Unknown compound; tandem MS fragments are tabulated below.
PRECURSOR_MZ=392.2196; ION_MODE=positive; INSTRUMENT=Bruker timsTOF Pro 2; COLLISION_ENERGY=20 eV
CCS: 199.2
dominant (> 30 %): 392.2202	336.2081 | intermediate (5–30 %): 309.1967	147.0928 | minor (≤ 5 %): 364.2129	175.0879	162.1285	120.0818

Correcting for [M+H]+, the parent compound comes out at 392.2196 - 1.0073 = 391.2123 Da.
Exam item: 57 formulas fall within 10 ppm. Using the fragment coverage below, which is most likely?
C18H34NO6P -0.1 ppm, 99%
C21H25N7O +0.7 ppm, 100%
C18H26FN7O2 -2.2 ppm, 100%
C16H25F4N7 +4.0 ppm, 100%
Tie-break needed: C21H25N7O = C16H25F4N7 on fragment coverage. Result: C21H25N7O (+0.7 ppm, RDBE 13).
Going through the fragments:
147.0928 C9H11N2+, loss of C12H15N5O
120.0818 C8H10N+, loss of C13H16N6O
Spectrum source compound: O=C(C1CCN(c2ccc3nnnn3n2)CC1)N1CCCCCc2ccccc21, C21H25N7O.
